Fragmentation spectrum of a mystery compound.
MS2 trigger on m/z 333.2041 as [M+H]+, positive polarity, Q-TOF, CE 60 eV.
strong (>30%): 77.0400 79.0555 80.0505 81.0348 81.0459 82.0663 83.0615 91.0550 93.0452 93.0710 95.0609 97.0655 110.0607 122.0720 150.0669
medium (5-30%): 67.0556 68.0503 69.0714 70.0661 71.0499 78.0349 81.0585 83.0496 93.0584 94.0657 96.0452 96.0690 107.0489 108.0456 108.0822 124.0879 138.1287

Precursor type [M+H]+; M(neutral) = 333.2041 - 1.0073 = 332.1968 Da.
Even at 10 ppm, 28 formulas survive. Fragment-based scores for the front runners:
C13H25FN6O3 -1.2 ppm, 95%
C16H24N6O2 +2.3 ppm, 100%
C14H29N4O3P -2.7 ppm, 95%
best_formula=C16H24N6O2 ppm_error=+2.3 rdbe=8
Key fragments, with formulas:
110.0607 C6H8NO+, loss of C10H17N5O
97.0655 C6H9O+, loss of C10H16N6O
93.0452 C5H5N2+, loss of C11H20N4O2
81.0459 C4H5N2+, loss of C12H20N4O2
80.0505 C5H6N+, loss of C11H19N5O2
Annotated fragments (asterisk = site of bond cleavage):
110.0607 *C(=O)N1CC(C)(C)C1*
80.0505 *C1N(*)CC1(C)C
Identity: 1-{4,5-dimethyl-4H,7H-[1,2,3,4]tetrazolo[1,5-a]pyrimidine-6-carbonyl}-3,3-dimethyl-2-(oxolan-2-yl)azetidine, C16H24N6O2, structure CC1=C(C(=O)N2CC(C)(C)C2C2CCCO2)Cn2nnnc2N1C.
